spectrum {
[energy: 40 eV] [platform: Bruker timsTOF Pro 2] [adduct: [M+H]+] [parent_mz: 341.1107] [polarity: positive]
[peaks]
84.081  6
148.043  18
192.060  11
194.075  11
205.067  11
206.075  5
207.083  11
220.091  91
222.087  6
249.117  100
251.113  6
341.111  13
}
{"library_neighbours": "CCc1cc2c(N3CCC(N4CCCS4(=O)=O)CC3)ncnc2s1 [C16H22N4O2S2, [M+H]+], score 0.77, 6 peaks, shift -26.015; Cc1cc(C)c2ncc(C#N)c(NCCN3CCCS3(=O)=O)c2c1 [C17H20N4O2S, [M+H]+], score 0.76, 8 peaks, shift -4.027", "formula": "C14H20N4O2S2", "fragments": "249.117 C12H17N4S+; 220.091 C11H14N3S+; 194.075 C9H12N3S+; 192.060 C9H10N3S+; 148.043 C5H10NO2S+", "smiles": "CCc1cc2c(N(C)CCN3CCCS3(=O)=O)ncnc2s1", "name": "2-[2-({6-ethylthieno[2,3-d]pyrimidin-4-yl}(methyl)amino)ethyl]-1lambda6,2-thiazolidine-1,1-dione"}
